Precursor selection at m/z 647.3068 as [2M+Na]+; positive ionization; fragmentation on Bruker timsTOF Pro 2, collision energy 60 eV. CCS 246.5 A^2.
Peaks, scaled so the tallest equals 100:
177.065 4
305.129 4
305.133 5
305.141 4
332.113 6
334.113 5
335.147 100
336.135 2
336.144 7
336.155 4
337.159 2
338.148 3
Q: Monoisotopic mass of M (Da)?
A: 312.1586
Q: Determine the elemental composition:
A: C17H20N4O2
Q: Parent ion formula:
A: C34H40N8NaO4+
Q: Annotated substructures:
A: amide; benzene ring; piperidine
Q: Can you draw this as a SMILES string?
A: O=C(C1OCCc2ccccc21)N1CCCCC1c1nc[nH]n1
